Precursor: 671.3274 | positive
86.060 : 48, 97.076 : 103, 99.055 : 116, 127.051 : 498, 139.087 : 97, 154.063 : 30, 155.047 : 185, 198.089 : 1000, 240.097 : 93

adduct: [2M+H]+
formula: C15H21N5O4
smiles: N1(C(=O)CN2C(=O)CN(C)C2=O)CCOCC1c1c(C)n[nH]c1C
instrument: Bruker timsTOF Pro 2
collision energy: 60 eV
ccs: 248.6
